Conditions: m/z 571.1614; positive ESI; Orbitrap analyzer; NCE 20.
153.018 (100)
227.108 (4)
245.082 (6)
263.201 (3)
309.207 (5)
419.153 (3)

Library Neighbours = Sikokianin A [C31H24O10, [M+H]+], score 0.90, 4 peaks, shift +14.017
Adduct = [M+H]+
Candidate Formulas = C24H29F6N2O3PS (+0.1 ppm), C33H25ClF6 (-1.4 ppm), C27H23F4N6O2P (-2.6 ppm), C32H26O10 (+2.7 ppm), C33H31ClN2OS2 (-4.4 ppm); 380 CHNOPSFCl formulas within 5 ppm
Formula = C32H26O10
Fragments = 245.082 C14H13O4+; 227.108 C15H15O2+; 153.018 C7H5O4+
Class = Phenylpropanoids and polyketides > Flavonoids > Biflavonoids and polyflavonoids
Np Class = Shikimates and Phenylpropanoids > Flavonoids
Smiles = C1(c2ccc(OC)cc2)Oc2cc(O)cc(O)c2C(=O)C1C1C(=O)c2c(O)cc(O)cc2OC1c1ccc(OC)cc1
Name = (-)-CHAMAEJASMENIN B
Reported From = Stellera chamaejasme, Wikstroemia sikokiana, Wikstroemia indica
